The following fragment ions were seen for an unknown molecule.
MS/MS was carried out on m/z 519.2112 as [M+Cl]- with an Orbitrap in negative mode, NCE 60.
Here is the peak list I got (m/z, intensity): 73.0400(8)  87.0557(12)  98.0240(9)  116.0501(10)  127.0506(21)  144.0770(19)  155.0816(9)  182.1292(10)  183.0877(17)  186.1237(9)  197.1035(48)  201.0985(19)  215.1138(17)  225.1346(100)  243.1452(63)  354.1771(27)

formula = C24H32N6O5
np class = Amino acids and Peptides; Oligopeptides; Cyclic peptides
smiles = CC1NC(=O)C(Cc2c[nH]c3ccccc23)NC(=O)C(C)NC(=O)C(C(C)C)NC(=O)CNC1=O
name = Segetalin b
reported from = Gypsophila vaccaria
